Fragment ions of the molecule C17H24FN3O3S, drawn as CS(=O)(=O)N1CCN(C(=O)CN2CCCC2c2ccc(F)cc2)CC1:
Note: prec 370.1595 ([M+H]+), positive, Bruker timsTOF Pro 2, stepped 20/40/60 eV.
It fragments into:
MAJOR:
109.0451 [C7H6F+]; 149.0767 [C10H10F+]; 178.1034 [C11H13FN+]; 370.1600 [C17H25FN3O3S+]
MODERATE:
129.0703 [C10H9+]; 134.0531 [C9H7F+]; 147.0608 [C10H8F+]; 165.0699
MINOR:
68.0497 [C4H6N+]; 83.0290; 161.0767 [C11H10F+]
Collision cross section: 180.0
